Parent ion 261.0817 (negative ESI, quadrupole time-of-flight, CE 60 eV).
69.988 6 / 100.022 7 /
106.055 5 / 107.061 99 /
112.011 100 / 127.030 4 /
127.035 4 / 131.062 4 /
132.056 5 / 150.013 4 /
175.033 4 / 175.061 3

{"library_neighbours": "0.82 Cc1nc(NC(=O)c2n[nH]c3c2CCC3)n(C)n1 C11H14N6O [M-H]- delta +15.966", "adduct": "[M-H]-", "formula": "C12H14N4OS", "fragments": "132.056 C7H6N3-, 112.011 C4H4N2S-, 107.061 C6H7N2-, 106.055 C6H6N2-, 100.022 C4H6NS-", "smiles": "C1CC1c1cc(C(=O)Nc2nc(C)c(C)s2)n[nH]1"}
